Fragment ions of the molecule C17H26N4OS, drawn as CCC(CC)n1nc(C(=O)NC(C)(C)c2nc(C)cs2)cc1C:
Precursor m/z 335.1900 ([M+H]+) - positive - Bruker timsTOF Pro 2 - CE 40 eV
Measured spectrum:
- Big peaks [above 30% of base peak]: 140.054 [C7H10NS+]
- Mid-size peaks [5-30%]: 109.040 [C5H5N2O+], 179.119 [C10H15N2O+]
Ion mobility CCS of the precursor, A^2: 184.9
